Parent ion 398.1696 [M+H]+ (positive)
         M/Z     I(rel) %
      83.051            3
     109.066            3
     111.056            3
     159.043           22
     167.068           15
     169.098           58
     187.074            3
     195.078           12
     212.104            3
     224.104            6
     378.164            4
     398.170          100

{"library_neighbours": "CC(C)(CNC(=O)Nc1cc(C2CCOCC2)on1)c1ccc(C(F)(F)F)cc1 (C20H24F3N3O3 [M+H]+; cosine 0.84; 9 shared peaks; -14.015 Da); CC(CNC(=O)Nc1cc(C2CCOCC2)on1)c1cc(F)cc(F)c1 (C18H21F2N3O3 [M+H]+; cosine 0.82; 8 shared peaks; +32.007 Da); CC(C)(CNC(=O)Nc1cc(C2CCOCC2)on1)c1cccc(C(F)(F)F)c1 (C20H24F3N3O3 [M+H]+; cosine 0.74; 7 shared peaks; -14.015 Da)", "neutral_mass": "397.1613", "candidate_formulas": "C19H22F3N3O3 (+2.5 ppm), C19H28ClN3O2S (+8.2 ppm), C19H20FN7O2 (-9.9 ppm); 110 CHNOPSFCl formulas within 10 ppm", "formula": "C19H22F3N3O3", "precursor_ion": "C19H23F3N3O3+", "smiles": "CC(CNC(=O)Nc1cc(C2CCOCC2)on1)c1ccc(C(F)(F)F)cc1", "name": "3-[5-(oxan-4-yl)-1,2-oxazol-3-yl]-1-{2-[4-(trifluoromethyl)phenyl]propyl}urea", "instrument": "Bruker timsTOF Pro 2", "collision_energy": "stepped 20/40/60 eV", "ccs": "187.7"}
